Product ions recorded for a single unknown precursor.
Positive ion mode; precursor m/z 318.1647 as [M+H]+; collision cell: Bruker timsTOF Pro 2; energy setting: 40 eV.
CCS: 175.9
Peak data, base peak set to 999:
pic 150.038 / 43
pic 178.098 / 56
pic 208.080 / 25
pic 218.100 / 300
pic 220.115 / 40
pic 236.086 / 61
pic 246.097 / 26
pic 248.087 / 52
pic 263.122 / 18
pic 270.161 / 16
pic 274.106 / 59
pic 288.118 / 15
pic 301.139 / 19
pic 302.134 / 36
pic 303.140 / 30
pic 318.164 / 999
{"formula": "C17H23N3OS", "smiles": "CCc1n[nH]c(=O)c(-c2nc(C3CCCCC3)cs2)c1CC"}
